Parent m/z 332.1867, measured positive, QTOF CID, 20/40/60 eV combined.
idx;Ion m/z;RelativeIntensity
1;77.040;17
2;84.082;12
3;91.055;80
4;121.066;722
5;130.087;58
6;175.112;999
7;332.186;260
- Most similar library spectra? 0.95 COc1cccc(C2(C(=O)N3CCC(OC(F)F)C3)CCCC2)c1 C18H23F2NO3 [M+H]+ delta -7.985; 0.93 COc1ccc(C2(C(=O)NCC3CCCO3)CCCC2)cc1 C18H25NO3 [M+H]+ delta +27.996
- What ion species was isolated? [M+H]+
- Suggest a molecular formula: C19H25NO4
- Deduce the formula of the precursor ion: C19H26NO4+
- Annotate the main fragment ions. 175.112 C12H15O+, 121.066 C8H9O+, 91.055 C7H7+
- Give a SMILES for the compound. COc1cccc(C2(C(=O)N3CCC(C)(C(=O)O)C3)CCCC2)c1
